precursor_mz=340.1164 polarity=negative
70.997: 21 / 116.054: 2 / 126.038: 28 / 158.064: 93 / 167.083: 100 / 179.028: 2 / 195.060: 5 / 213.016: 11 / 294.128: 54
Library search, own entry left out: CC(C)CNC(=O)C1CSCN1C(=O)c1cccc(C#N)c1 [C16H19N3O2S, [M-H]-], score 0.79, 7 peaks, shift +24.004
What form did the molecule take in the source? [M-H]-
What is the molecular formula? C15H23N3O2S2
Assign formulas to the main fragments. 294.128 C14H20N3O2S-; 167.083 C8H11N2O2-; 158.064 C7H12NOS-
Structure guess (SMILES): O=C(NC(C)CC)C1CSCN1C(=O)c1sc(CC)nc1C
MS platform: Bruker timsTOF Pro 2
Energy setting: 20/40/60 eV combined
Collision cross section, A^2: 179.3
